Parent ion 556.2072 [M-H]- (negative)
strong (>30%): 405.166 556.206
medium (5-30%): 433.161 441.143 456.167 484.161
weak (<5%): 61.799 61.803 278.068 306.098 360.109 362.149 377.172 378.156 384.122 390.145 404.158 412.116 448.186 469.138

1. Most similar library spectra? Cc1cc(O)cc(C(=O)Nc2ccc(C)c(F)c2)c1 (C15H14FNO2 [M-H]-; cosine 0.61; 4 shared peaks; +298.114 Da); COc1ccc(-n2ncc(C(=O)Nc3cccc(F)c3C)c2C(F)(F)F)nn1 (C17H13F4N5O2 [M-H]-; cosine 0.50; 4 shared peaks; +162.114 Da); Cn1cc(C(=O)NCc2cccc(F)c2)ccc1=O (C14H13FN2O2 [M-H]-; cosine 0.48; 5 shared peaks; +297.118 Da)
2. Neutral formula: C26H32ClN7O5
3. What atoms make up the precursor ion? C26H31ClN7O5-
4. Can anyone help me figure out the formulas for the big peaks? 441.143 C21H22ClN6O3-; 433.161 C22H21N6O4-
5. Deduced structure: CNC(=O)COc1cc2cc(Nc3nc(N4CCC(C(=O)N(C)C)CC4)ncc3Cl)cc(OC)c2n(C)c1=O
6. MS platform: Orbitrap ID-X, MSn scans merged into one pseudo-MS2
7. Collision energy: merged NCE 20/40/45/60
